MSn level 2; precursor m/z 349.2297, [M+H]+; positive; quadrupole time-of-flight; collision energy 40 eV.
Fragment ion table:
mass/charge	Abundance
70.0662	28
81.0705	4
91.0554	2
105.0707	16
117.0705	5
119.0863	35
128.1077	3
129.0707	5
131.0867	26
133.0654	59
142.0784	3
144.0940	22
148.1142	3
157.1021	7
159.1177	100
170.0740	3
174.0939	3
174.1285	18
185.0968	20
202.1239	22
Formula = C20H29FN2O2
Smiles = Cc1cccc(C)c1C1CCCN1C(=O)NCC1(CF)CCOCC1
